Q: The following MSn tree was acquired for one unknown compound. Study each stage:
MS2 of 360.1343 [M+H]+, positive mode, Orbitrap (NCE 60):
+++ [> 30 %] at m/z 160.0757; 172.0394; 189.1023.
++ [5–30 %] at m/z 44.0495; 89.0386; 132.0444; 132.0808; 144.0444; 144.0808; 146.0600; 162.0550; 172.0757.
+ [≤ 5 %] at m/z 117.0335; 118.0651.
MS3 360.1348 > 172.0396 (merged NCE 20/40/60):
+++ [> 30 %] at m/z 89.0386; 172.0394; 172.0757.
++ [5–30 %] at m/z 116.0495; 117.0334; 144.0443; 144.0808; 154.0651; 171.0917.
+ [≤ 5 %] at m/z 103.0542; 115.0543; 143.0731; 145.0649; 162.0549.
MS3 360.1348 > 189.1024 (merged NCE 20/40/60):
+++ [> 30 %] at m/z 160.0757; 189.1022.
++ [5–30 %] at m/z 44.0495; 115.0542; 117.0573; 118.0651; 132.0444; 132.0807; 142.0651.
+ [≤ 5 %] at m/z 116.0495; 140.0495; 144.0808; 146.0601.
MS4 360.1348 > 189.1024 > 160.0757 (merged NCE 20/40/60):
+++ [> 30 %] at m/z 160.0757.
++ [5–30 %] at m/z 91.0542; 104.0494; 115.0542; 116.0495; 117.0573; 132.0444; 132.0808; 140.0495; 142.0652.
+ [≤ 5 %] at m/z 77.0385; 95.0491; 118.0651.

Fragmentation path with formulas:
C21H18N3O3+ -(C11H12N2O)-> C10H6NO2+
C21H18N3O3+ -(C10H5NO2)-> C11H13N2O+ -(CH3N)-> C10H10NO+
Empirical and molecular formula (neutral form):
C21H17N3O3
Predicted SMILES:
O=C(c1c[nH]c(=O)c2ccccc12)N1CCC2(C1)C(=O)Nc1ccccc12
